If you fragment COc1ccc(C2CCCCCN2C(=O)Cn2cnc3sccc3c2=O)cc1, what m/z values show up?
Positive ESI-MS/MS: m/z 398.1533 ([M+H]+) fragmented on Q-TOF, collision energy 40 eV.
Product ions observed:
S, above 30% of base peak:
165.0123 193.0073
M, 5-30%:
135.0017 167.0093
W, below 5%:
121.0656 195.0040
Collision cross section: 189.9
